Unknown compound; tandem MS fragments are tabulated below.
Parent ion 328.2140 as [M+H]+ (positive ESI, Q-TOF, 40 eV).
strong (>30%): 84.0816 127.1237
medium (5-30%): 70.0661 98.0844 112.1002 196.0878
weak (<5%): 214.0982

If [M+H]+ is correct, the neutral compound is 328.2140 - 1.0073 = 327.2067 Da.
Within 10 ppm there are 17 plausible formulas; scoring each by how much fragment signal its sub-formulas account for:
C10H27ClFN9 +1.6 ppm, 93%
C18H25N5O +2.5 ppm, 100%
C10H29N7O3S +4.5 ppm, 100%
C13H25F4N5 +6.5 ppm, 93%
C11H30N5O4P +9.7 ppm, 93%
Candidate C18H25N5O preferred (+2.5 ppm, RDBE 9); candidates such as C10H29N7O3S achieve the same coverage only with more heteroatom kinds.
Annotated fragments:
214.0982 C12H12N3O+, loss of C6H14N2
196.0878 C12H10N3+, loss of C6H16N2O
127.1237 C7H15N2+, loss of C11H11N3O
112.1002 C6H12N2+, loss of C12H14N3O
98.0844 C5H10N2+, loss of C13H16N3O
84.0816 C5H10N+, loss of C13H16N4O
70.0661 C4H8N+, loss of C14H18N4O
Correct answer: CCN1CCN(CCC(=O)Nc2ccn(-c3ccccc3)n2)CC1 with formula C18H25N5O
